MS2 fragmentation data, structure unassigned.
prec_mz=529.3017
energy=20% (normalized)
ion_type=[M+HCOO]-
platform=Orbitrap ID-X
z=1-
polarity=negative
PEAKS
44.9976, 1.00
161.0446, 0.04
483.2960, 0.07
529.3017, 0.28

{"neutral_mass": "484.3036", "precursor_ion": "C27H45O10-", "fragments": "483.2960 C26H43O8-, 44.9976 CHO2-", "neutral_losses": "CH2O2 (formic acid from the adduct) to 483.2960", "formula": "C26H44O8", "rdbe": "5", "class": "Lipids and lipid-like molecules / Prenol lipids", "np_class": "Terpenoids > Diterpenoids", "groups": "alcohol; glycoside", "smiles": "CC1(C(O)CO)C=C2CCC3C(C)(C)C(OC4OC(CO)C(O)C(O)C4O)CCC3(C)C2CC1", "name": "Darutoside"}
